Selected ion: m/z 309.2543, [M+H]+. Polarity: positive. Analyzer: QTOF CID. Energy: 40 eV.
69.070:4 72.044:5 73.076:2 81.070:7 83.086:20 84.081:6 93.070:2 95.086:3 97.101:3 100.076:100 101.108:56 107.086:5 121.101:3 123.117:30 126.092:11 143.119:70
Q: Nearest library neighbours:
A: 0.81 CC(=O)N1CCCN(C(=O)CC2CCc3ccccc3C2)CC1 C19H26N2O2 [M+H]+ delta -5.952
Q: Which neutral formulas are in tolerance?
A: C11H32N8S (-0.1 ppm), C15H33FN2O3 (-1.6 ppm), C18H32N2O2 (+2.1 ppm), C13H33ClN6 (+4.9 ppm), C13H30F2N6 (-9.7 ppm); 6 CHNOPSFCl formulas within 10 ppm
Q: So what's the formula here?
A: C18H32N2O2
Q: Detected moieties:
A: amide
Q: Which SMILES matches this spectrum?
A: CC(=O)N1CCCN(C(=O)CC2CC(C)CC(C)(C)C2)CC1
Q: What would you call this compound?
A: 1-(4-acetyl-1,4-diazepan-1-yl)-2-(3,3,5-trimethylcyclohexyl)ethan-1-one
